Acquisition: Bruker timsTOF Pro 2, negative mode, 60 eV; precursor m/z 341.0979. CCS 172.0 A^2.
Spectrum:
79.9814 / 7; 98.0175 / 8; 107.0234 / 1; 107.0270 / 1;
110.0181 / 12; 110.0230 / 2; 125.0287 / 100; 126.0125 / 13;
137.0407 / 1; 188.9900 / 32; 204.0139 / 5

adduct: [M-H]-
formula: C15H19FN2O4S
fragments: 188.9900 C6H4FNO3S-; 110.0181 C6H3FO-; 79.9814 H2NO2S-
smiles: CCC(NS(=O)(=O)c1ccc(F)c(OC)c1)c1c(C)noc1C
name: N-[1-(3,5-dimethyl-1,2-oxazol-4-yl)propyl]-4-fluoro-3-methoxybenzene-1-sulfonamide
